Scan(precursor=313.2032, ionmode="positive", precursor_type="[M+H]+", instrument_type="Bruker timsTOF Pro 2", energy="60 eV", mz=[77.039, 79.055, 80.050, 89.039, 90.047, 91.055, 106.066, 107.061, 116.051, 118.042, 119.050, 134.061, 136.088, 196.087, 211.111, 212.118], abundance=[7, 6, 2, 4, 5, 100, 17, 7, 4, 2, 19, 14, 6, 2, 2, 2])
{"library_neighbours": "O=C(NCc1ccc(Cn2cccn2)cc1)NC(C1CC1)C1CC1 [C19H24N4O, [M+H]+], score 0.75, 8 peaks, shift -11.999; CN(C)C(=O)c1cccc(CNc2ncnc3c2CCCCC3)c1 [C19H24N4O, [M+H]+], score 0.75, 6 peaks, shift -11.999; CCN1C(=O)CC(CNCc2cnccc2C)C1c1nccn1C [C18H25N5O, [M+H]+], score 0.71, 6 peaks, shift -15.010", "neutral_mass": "312.1950", "formula": "C18H24N4O", "fragments": "136.088 C7H10N3+, 134.061 C8H8NO+, 119.050 C8H7O+, 107.061 C6H7N2+, 106.066 C7H8N+, 91.055 C7H7+, 79.055 C6H7+, 77.039 C6H5+", "smiles": "C(Nc1ncc(C)c(C)n1)c1cccc(C(=O)NC(C)CC)c1"}
